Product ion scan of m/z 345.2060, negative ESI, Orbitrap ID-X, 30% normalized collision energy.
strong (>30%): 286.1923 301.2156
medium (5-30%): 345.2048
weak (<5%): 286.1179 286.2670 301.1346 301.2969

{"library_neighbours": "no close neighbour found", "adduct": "[M-H]-", "formula": "C21H30O4", "precursor_ion": "C21H29O4-", "neutral_losses": "CO2 (carbon dioxide) to 301.2156", "name": "Methyl Carnosate", "smiles": "Oc1c(C(C)C)cc2c(c1O)C1(C(=O)OC)CCCC(C)(C)C1CC2"}
